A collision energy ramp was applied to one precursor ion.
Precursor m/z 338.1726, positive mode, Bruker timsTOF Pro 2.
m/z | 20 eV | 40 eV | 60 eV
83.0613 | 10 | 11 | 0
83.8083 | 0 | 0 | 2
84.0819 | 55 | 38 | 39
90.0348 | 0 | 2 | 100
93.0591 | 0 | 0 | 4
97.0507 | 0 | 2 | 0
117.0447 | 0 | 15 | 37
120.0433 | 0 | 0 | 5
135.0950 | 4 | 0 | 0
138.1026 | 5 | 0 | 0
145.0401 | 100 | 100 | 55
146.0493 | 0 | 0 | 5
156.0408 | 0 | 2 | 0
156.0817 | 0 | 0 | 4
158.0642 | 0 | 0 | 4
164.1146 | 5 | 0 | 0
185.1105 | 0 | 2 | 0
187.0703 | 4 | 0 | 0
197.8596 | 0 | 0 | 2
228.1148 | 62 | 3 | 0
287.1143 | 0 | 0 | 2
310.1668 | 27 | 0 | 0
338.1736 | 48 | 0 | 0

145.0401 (C8H5N2O+) is most intense at low collision energy but is overtaken by 90.0348 (C6H4N+) at high collision energy.
Question: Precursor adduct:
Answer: [M+H]+
Question: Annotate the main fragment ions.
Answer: 228.1148 C13H14N3O+; 145.0401 C8H5N2O+; 117.0447 C7H5N2+; 90.0348 C6H4N+; 84.0819 C5H10N+; 83.0613 C4H7N2+
Question: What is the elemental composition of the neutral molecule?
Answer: C17H19N7O
Question: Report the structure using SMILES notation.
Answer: Cc1nccn1C1CCCN(C(=O)c2ccccc2-n2cnnn2)C1
